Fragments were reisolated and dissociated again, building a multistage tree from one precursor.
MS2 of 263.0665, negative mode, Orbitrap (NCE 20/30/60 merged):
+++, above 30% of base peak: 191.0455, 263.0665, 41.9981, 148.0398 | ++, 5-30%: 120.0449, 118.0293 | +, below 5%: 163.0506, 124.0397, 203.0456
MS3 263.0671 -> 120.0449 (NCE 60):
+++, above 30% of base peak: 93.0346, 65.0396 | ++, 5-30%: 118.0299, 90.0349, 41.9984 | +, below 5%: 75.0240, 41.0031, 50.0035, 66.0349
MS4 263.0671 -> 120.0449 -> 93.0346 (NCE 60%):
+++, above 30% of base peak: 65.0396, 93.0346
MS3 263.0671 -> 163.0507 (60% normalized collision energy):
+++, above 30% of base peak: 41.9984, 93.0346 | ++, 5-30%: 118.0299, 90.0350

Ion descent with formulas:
C12H11N2O5- -(C5H5NO4)-> C7H6NO- -(CHN)-> C6H5O-
C12H11N2O5- -(C4H4O3)-> C8H7N2O2-
What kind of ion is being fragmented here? [M-H]-. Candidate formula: C12H12N2O5. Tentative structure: O=C(O)CCNC(=O)c1ccc2c(c1)OCC(=O)N2.
